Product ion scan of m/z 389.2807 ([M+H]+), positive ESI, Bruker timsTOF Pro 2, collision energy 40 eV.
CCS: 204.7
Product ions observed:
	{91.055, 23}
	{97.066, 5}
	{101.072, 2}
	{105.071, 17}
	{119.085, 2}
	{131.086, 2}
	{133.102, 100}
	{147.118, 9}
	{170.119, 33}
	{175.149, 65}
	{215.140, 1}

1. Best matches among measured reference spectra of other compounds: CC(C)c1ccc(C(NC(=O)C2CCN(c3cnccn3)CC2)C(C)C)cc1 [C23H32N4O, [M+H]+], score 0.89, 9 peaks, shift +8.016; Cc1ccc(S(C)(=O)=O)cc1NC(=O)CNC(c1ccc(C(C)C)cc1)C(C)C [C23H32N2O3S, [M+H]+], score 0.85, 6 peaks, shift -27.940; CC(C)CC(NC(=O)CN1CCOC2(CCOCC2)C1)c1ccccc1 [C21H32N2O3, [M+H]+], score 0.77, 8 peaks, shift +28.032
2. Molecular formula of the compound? C23H36N2O3
3. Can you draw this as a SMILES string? CC(C)c1ccc(C(NC(=O)CN2CCOC3(CCOCC3)C2)C(C)C)cc1
